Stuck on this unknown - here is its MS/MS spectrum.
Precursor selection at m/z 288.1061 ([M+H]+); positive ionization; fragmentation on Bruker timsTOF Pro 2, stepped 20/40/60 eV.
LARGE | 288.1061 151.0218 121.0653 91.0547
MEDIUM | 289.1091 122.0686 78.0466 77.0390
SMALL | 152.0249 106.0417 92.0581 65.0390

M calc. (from [M+H]+): 288.1061 - 1.0073 = 287.0988 Da
Elemental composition C16H17NO2S (+2.9 ppm, RDBE 9), picked from 30 formulas within 10 ppm.
The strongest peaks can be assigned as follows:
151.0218 C8H7OS+, loss of C8H11NO
121.0653 C8H9O+, loss of C8H9NOS
106.0417 C7H6O+, loss of C9H12NOS
91.0547 C7H7+, loss of C9H11NO2S; benzyl/tropylium
78.0466 C6H6+, loss of C10H12NO2S
77.0390 C6H5+, loss of C10H13NO2S; phenyl
65.0390 C5H5+, loss of C11H13NO2S
Substructure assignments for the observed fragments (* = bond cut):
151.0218 *C(=O)c1cc2c(s1)CCC2
121.0653 *Cc1cccc(OC)c1
106.0417 *c1cccc(OC)c1
91.0547 *Cc1cccc(*)c1
Structure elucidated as COc1cccc(CNC(=O)c2cc3c(s2)CCC3)c1; its formula is C16H17NO2S.
